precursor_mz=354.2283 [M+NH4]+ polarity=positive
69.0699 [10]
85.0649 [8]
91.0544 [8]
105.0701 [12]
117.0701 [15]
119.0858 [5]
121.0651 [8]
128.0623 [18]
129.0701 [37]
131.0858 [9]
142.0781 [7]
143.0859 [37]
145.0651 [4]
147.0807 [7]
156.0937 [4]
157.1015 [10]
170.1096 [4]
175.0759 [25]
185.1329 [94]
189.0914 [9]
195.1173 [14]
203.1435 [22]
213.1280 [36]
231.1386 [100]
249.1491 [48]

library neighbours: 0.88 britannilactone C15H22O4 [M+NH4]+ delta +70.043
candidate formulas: C12H28N6O3S (+0.3 ppm), C19H28O5 (+2.4 ppm), C12H26ClFN8 (-2.5 ppm); 14 CHNOPSFCl formulas within 5 ppm
formula: C19H28O5
fragments: 249.1491 C15H21O3+, 231.1386 C15H19O2+, 213.1280 C15H17O+, 203.1435 C14H19O+, 185.1329 C14H17+, 175.0759 C11H11O2+, 143.0859 C11H11+, 129.0701 C10H9+
class: Prenol lipids / Terpene lactones
np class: Terpenoids > Sesquiterpenoids
smiles: C=C1C(=O)OC2CC(C)=C(C(C)CCCO)C(OC(=O)C(C)C)C12
name: 6-O-Isobutyrylbritannilactone
reported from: Pentanema britannicum, Inula japonica
instrument: Orbitrap ID-X
collision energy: stepped or merged NCE 15/20/60
